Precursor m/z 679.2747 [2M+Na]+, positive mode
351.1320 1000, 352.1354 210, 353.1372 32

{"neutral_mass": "328.1423", "formula": "C18H20N2O4", "fragments": "351.1320 C18H20N2NaO4+", "instrument": "Bruker timsTOF Pro 2", "collision_energy": "40 eV", "ccs": "253.4"}
